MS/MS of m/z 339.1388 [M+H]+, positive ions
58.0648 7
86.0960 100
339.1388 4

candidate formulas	C11H17F3N6O3 (+0.3 ppm), C17H18N6S (+0.5 ppm), C12H21F2N4O3P (-1.2 ppm), C13H21ClF2N4O2 (-1.7 ppm), C14H19FN6OS (-2.9 ppm); 31 CHNOPSFCl formulas within 5 ppm
formula	C17H18N6S
smiles	CCN(CC)Cc1nnc2sc(-c3ccc4ccccc4n3)nn12
instrument	Orbitrap ID-X
collision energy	stepped or merged NCE 20/30/60
